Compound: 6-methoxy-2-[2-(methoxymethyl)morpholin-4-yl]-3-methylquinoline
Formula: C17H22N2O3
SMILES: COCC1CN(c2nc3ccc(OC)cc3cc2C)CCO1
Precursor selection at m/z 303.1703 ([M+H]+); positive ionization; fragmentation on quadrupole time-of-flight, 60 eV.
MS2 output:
115.055[19.2]
116.050[54.7]
132.045[15.5]
170.085[24.5]
171.092[23.6]
172.077[19.7]
172.100[100.0]
213.103[15.3]
Ion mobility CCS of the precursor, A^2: 167.9
